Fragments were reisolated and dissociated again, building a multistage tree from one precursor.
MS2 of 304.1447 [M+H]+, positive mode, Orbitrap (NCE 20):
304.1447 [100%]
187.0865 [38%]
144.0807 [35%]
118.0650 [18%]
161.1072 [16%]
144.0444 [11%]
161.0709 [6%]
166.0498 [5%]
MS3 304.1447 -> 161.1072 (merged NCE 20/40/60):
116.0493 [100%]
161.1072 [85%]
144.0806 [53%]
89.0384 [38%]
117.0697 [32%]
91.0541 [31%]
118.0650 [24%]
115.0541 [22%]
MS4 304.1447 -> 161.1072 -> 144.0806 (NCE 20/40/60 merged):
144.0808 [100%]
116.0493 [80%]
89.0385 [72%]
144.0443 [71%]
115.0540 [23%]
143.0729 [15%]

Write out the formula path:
C19H18N3O+ -(C9H5NO)-> C10H13N2+ -(H3N)-> C10H10N+
1. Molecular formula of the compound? C19H17N3O
2. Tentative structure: O=C(NN=C1CCCc2ccccc21)c1c[nH]c2ccccc12
